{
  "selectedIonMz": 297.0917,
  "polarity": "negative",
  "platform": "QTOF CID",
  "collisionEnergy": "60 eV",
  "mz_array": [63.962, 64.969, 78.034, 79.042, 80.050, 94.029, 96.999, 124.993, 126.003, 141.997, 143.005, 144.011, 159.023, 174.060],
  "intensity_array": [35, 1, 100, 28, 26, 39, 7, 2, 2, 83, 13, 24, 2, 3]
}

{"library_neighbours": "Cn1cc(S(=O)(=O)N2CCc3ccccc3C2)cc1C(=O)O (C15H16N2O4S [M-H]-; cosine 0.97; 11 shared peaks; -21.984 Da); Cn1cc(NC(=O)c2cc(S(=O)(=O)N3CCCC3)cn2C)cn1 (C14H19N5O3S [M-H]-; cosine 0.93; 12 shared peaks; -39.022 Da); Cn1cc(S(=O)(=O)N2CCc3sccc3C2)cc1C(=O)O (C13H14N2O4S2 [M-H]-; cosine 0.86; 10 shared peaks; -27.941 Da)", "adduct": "[M-H]-", "formula": "C13H18N2O4S", "fragments": "144.011 C5H6NO2S-; 143.005 C5H5NO2S-; 141.997 C5H4NO2S-; 96.999 C4H3NS-; 94.029 C5H4NO-; 80.050 C5H6N-; 78.034 C5H4N-; 63.962 O2S-", "rdbe": "6", "smiles": "O=C(O)c1cc(S(=O)(=O)N2CC3CCCC3C2)cn1C"}
